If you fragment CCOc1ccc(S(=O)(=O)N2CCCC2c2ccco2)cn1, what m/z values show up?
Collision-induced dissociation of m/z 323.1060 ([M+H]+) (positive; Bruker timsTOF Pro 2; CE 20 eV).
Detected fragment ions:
[323.1064,100.0] "C15H19N2O4S+", [136.0762,53.7] "C8H10NO+", [255.0805,19.8] "C11H15N2O3S+", [227.0493,18.8] "C9H11N2O3S+", [295.0749,13.5] "C13H15N2O4S+", [186.0222,11.1] "C7H8NO3S+", [188.0380,3.6] "C7H10NO3S+", [121.0654,3.2] "C8H9O+", [70.0653,3.1] "C4H8N+"
